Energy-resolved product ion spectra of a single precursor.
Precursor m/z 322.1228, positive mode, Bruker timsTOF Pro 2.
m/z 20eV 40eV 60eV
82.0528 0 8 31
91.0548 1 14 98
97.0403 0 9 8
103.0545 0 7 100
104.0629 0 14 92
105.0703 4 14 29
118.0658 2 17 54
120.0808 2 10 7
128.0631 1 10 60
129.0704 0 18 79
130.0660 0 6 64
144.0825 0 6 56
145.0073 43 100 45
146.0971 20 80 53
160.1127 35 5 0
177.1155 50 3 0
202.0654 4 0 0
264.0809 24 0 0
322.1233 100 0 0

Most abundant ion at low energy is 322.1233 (C15H20N3O3S+); at high energy it is 103.0545 (C8H7+).
adduct: [M+H]+
fragments: 264.0809 C12H14N3O2S+, 177.1155 C11H15NO+, 160.1127 C11H14N+, 146.0971 C10H12N+, 145.0073 C4H5N2O2S+, 144.0825 C10H10N+, 130.0660 C9H8N+, 129.0704 C10H9+
formula: C15H19N3O3S
smiles: CC1COC(c2ccccc2)CN1S(=O)(=O)c1cnn(C)c1
